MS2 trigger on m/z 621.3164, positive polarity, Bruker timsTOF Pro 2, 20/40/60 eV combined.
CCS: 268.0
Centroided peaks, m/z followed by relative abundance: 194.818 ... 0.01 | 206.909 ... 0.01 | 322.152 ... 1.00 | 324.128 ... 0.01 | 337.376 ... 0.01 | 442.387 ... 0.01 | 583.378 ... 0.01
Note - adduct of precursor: [2M+Na]+
So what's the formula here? C17H21N3O2
Assign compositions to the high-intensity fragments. 322.152 C17H21N3NaO2+
